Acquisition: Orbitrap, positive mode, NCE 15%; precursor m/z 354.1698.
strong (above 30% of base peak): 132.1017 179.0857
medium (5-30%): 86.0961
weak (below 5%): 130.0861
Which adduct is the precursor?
[M+H]+
Which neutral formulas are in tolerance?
C21H23NO4 (-0.5 ppm), C16H23F4NO3 (+3.2 ppm), C22H19N5 (-4.3 ppm), C11H25Cl2N9 (+4.3 ppm), C12H22F3N7S (+4.5 ppm); 25 CHNOPSFCl formulas within 5 ppm
Formula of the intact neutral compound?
C21H23NO4
Top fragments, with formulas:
179.0857 C14H11+; 132.1017 C6H14NO2+; 130.0861 C6H12NO2+; 86.0961 C5H12N+
Loss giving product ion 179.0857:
C7H13NO4
Which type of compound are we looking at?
Fluorenes
Which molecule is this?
Fmoc-N-Me-Val-OH
Report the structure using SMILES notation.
CC(C)C(C(=O)O)N(C)C(=O)OCC1c2ccccc2-c2ccccc21
